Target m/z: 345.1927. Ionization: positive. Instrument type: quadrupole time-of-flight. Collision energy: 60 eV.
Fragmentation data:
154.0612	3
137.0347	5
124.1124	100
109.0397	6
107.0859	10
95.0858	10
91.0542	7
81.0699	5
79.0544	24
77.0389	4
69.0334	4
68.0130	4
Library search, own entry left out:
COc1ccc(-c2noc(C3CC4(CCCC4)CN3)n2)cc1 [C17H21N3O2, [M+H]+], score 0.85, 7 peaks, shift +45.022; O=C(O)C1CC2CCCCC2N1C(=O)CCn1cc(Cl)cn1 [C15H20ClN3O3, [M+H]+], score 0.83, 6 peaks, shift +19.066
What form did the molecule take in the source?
[M+H]+
What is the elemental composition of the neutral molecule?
C18H24N4O3
Looking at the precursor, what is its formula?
C18H25N4O3+
Which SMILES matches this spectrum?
C(NC(=O)c1cc(=O)[nH]c(C)n1)C1CC2CCC(C1)N2C(=O)C1CC1
